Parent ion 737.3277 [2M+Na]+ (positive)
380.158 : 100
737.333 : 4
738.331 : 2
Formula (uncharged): C19H23N3O4. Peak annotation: 380.158 C19H23N3NaO4+. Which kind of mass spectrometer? Bruker timsTOF Pro 2. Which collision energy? 20 eV. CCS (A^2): 281.3.
